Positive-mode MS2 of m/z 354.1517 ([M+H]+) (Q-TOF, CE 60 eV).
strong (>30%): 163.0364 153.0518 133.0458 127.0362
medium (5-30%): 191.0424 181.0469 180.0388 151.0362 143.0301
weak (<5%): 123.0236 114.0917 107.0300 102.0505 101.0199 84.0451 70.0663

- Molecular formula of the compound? C18H21F2NO4
- Predicted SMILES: O=C(O)CCN(C(=O)C1CC1c1ccc(F)c(F)c1)C1CCOCC1
